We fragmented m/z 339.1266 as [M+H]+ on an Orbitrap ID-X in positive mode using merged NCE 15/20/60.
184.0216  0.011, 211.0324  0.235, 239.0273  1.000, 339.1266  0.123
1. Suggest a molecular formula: C18H18N4OS
2. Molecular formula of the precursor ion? C18H19N4OS+
3. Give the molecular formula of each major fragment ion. 239.0273 C13H7N2OS+; 211.0324 C12H7N2S+
4. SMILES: CN1CCN(C(=O)c2cccnc2-c2nc3ccccc3s2)CC1
